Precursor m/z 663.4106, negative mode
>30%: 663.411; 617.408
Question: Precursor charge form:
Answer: [M+HCOO]-
Question: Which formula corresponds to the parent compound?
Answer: C36H58O8
Question: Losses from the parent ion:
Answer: CH2O2 (formic acid from the adduct) to 617.408
Question: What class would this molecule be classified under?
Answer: Lipids and lipid-like molecules > Prenol lipids
Question: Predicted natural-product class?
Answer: Terpenoids; Triterpenoids
Question: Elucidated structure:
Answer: CC1OC(OC2CCC3(C)C(CCC4(C)C3C=CC35OCC6(CCC(C)(C)CC63)C(O)CC45C)C2(C)CO)C(O)C(O)C1O
Question: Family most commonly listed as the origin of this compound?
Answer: Apiaceae
Question: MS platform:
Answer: Orbitrap ID-X
Question: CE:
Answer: 20% (normalized)
